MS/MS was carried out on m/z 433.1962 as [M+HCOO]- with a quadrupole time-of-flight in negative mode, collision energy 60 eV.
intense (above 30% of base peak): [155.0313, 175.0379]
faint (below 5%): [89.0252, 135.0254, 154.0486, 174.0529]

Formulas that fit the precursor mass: C19H27F3N2O3 (+1.6 ppm), C12H24F4N8O2 (+5.6 ppm), C22H24N6O (-8.1 ppm), C18H35ClF2O2S (-8.9 ppm); 80 CHNOPSFCl formulas within 10 ppm. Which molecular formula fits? C19H27F3N2O3. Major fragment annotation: 175.0379 C8H6F3O-; 155.0313 C8H5F2O-; 135.0254 C8H4FO-. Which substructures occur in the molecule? amide; tertiary amine; benzene ring; morpholine; trifluoromethyl. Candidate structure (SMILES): Cc1cc(C(F)(F)F)ccc1OCC(=O)NCC1CN(CC(C)C)CCO1.
